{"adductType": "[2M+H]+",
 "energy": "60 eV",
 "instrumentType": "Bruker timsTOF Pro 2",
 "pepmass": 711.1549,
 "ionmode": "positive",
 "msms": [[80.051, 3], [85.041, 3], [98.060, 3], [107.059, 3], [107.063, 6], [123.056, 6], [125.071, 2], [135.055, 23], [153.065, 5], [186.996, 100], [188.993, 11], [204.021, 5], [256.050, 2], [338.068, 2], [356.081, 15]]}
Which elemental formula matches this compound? C15H15ClFN3O4
Molecular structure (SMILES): COc1cc(Cl)c(F)c(C(=O)NC2COCC2Oc2cn[nH]c2)c1
Name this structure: 3-chloro-2-fluoro-5-methoxy-N-[(3S,4S)-4-(1H-pyrazol-4-yloxy)oxolan-3-yl]benzamide
